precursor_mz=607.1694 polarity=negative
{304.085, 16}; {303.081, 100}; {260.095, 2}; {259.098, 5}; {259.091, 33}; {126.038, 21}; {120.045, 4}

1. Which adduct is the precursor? [2M-H]-
2. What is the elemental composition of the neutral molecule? C15H16N2O3S
3. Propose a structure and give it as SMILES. Cc1nc(C)c(CCNC(=O)c2cccc(C(=O)O)c2)s1
4. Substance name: 3-{[2-(2,4-dimethyl-1,3-thiazol-5-yl)ethyl]carbamoyl}benzoic acid
5. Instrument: Bruker timsTOF Pro 2
6. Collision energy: 40 eV
7. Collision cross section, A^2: 241.5
